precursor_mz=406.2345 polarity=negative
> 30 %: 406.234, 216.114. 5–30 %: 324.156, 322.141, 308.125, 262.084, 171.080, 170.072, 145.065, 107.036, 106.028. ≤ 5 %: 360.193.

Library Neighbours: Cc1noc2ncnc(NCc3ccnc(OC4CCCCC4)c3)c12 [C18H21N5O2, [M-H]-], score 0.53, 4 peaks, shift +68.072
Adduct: [M-H]-
Neutral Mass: 407.2434
Candidate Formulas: C16H34ClN7O3 (+1.5 ppm), C15H34N7O4P (+1.9 ppm), C22H34FN3OS (+2.7 ppm), C22H29N7O (-3.9 ppm); 23 CHNOPSFCl formulas within 5 ppm
Formula: C22H29N7O
Precursor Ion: C22H28N7O-
Fragments: 360.193 C20H22N7-; 324.156 C16H18N7O-; 322.141 C16H16N7O-; 308.125 C15H14N7O-; 262.084 C13H8N7-
Rdbe: 12
Class: Morpholines
Smiles: Cc1cc(N2CCOCC2)ccc1Nc1nc(NC2CCCCC2)c2[nH]cnc2n1
Instrument: Orbitrap ID-X, MSn scans merged into one pseudo-MS2
Collision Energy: stepped or merged NCE 20/40/60
